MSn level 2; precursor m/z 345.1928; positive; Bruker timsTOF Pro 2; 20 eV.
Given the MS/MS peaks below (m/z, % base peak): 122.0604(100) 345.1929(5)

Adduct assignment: [M+H]+
Write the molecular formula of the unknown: C18H24N4O3
Output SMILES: Cc1c(C(=O)NCC2CC(c3nc(C4CC4)no3)CC2O)ccn1C
